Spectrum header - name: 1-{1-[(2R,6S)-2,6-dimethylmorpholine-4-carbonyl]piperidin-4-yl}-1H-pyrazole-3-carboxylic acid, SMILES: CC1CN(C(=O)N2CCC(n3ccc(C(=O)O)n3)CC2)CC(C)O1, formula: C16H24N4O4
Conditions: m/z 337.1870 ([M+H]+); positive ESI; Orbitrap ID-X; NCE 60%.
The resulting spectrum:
S, > 30 %:
67.054 [C5H7+] 56.013 [C2H2NO+] 84.044 [C4H6NO+] 95.024 [C4H3N2O+] 59.049 [C3H7O+]
M, 5–30 %:
113.034 [C4H5N2O2+] 84.080 [C5H10N+] 142.086 [C7H12NO2+]
